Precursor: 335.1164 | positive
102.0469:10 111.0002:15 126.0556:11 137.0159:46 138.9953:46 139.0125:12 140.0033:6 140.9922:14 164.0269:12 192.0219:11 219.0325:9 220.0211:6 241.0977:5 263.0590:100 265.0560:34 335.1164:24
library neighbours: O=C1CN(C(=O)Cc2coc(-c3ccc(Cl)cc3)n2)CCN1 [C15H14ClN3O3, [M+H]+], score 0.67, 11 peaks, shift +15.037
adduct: [M+H]+
neutral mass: 334.1084
formula: C17H19ClN2O3
precursor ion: C17H20ClN2O3+
fragments: 263.0590 C13H12ClN2O2+; 164.0269 C9H7ClN+; 111.0002 C6H4Cl+
groups: amide; benzene ring; morpholine; aryl chloride
smiles: CC1(C)COCCN1C(=O)Cc1coc(-c2ccc(Cl)cc2)n1
instrument: Bruker timsTOF Pro 2
collision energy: 20/40/60 eV combined
ccs: 181.8
